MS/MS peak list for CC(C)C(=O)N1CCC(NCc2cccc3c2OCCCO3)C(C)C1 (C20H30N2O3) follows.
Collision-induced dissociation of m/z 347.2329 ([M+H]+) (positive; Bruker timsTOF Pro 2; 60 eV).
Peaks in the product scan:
77.0392 | 270 C6H5+
79.0548 | 144 C6H7+
91.0549 | 106 C7H7+
95.0503 | 31 C6H7O+
105.0342 | 139 C7H5O+
107.0497 | 155 C7H7O+
115.0548 | 92 C9H7+
117.0706 | 100 C9H9+
122.0369 | 44 C7H6O2+
123.0446 | 162 C7H7O2+
135.0447 | 1000 C8H7O2+
163.0765 | 226 C10H11O2+
Collision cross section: 183.3
